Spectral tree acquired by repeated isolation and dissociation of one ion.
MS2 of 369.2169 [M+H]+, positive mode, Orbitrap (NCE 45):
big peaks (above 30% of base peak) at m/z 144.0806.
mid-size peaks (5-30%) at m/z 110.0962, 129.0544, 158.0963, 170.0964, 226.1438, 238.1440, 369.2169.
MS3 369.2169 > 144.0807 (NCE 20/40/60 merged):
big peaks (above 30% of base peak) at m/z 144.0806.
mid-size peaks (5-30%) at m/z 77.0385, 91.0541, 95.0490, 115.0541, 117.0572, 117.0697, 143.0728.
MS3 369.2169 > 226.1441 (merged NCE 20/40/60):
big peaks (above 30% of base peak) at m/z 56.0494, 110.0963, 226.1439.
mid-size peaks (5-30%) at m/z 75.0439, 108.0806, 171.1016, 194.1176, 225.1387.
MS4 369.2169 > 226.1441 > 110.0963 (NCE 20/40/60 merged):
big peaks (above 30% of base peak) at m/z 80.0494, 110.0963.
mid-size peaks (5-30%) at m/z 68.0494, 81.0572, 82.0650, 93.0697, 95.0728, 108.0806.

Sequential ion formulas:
C22H29N2O3+ -(C12H19NO3)-> C10H10N+
C22H29N2O3+ -(C10H9N)-> C12H20NO3+ -(C5H8O3)-> C7H12N+
MolecularFormula:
C22H28N2O3
NP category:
Alkaloids > Tryptophan alkaloids > Corynanthe type
What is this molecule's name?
Hirsutine
Molecular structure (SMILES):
CCC1CN2CCc3c([nH]c4ccccc34)C2CC1C(=COC)C(=O)OC
